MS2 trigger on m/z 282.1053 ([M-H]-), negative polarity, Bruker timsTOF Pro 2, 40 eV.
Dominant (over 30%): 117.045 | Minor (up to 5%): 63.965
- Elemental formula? C16H14FN3O
- In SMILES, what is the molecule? CCc1cc(NC(=O)c2ccc3nccn3c2)ccc1F
